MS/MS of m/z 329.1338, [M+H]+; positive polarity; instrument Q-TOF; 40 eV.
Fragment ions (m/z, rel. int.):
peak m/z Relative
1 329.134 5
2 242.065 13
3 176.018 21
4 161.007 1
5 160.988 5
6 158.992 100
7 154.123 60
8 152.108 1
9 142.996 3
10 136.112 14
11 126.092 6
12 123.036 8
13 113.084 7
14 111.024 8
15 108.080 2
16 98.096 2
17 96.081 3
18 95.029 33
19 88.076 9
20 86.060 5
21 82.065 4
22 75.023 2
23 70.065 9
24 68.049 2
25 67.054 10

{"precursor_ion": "C15H22FN2O3S+", "formula": "C15H21FN2O3S", "groups": "alcohol; tertiary amine; sulfonamide; benzene ring; pyrrolidine; aryl fluoride", "smiles": "O=S(=O)(NC1CCCC1N1CCC(O)C1)c1ccccc1F"}
